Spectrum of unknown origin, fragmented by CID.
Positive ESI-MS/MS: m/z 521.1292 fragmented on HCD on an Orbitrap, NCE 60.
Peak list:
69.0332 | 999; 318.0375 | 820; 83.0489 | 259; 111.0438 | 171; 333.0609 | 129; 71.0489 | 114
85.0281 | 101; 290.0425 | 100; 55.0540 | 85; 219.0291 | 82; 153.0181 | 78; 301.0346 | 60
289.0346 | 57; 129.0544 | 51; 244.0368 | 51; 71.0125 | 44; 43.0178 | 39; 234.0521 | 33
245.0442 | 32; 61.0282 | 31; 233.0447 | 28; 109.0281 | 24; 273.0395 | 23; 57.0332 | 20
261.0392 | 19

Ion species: [M+H]+
Exact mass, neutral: 520.1217
Formula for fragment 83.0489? C5H7O+
Q: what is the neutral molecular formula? C24H24O13
Double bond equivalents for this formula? 13
functional_groups: ester, phenol, alcohol, methoxy, benzene ring
Translate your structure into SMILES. COc1c(O)cc(-c2oc3cc(O)cc(O)c3c(=O)c2OC2OC(C)C(OC(C)=O)C(O)C2O)cc1O
Has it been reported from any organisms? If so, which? Syzygium cumini
